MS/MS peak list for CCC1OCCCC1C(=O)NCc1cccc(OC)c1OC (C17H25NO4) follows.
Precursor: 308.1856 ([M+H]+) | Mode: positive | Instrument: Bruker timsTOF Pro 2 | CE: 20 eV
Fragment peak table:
113.0967;4 <C7H13O+> / 136.0525;22 <C8H8O2+> /
141.0918;6 <C8H13O2+> / 151.0759;100 <C9H11O2+> /
168.1026;5 <C9H14NO2+> / 308.1862;23 <C17H26NO4+>
Ion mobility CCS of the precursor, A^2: 172.3
